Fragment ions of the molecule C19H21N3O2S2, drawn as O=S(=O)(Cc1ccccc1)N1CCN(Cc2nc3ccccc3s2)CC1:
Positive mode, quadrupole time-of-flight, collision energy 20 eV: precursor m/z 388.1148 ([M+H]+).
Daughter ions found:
Intense:
388.115 [C19H22N3O2S2+]
Moderate:
91.055 [C7H7+] / 99.092 [C5H11N2+] / 189.139 / 232.091 [C12H14N3S+] / 253.101 [C12H17N2O2S+] / 324.153
Faint:
150.037 [C8H8NS+] / 226.068 / 262.046 [C12H12N3S2+] / 326.151
